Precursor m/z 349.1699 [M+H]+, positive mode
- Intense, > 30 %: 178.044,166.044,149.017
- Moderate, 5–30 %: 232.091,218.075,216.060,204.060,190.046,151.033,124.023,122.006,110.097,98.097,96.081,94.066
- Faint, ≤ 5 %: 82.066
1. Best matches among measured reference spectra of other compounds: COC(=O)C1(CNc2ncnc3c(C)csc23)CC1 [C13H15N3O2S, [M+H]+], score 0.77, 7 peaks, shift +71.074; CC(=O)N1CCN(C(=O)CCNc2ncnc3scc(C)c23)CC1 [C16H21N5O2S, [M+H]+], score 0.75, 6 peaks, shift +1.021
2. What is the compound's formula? C17H24N4O2S
3. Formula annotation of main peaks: 178.044 C8H8N3S+, 166.044 C7H8N3S+, 149.017 C7H5N2S+
4. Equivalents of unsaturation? 8
5. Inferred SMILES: CCOCC(=O)N1CCC(C)(CNc2ncnc3scc(C)c23)C1
6. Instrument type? Bruker timsTOF Pro 2
7. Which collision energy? 60 eV
8. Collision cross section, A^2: 178.9
